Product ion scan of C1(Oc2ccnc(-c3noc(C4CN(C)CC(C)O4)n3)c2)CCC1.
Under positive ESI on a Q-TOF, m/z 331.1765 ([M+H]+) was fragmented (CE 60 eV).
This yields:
70.0664 [7%] / 81.0574 [2%] / 84.0811 [20%] / 86.0969 [100%] / 94.0294 [71%] / 96.0810 [11%] / 112.0764 [2%] / 114.0924 [60%] / 121.0404 [100%] / 136.0515 [29%] / 137.0354 [4%] / 164.0457 [6%]
